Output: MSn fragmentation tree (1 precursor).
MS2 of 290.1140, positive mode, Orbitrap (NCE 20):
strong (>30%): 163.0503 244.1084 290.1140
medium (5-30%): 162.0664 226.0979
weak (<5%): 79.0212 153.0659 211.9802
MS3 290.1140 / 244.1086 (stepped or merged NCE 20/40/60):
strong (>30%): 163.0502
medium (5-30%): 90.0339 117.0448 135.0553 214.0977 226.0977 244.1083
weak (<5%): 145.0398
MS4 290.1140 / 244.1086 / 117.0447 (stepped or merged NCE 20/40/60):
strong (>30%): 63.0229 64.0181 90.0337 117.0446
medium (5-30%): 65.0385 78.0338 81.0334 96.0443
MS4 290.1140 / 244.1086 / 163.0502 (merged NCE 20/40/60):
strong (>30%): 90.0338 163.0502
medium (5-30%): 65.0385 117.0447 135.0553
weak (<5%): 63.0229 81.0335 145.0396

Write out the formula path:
C14H16N3O4+, minus CH2O2 gives C13H14N3O2+, minus C6H9NO2 gives C7H5N2+
Adduct	[M+H]+
Formula	C14H15N3O4
Smiles	c1ccn2cc(C(=O)NC3(C(=O)O)CCOCC3)nc2c1
